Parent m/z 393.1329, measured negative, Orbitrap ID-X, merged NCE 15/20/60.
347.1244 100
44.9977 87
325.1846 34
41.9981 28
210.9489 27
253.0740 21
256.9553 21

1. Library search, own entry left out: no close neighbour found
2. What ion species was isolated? [M+HCOO]-
3. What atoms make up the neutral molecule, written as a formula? C17H21ClN4O2
4. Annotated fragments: 253.0740 C13H9N4O2-, 41.9981 CNO-
5. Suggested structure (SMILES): Cc1[nH]ncc1CNC(=O)c1cnc(OC2CCCCC2)c(Cl)c1
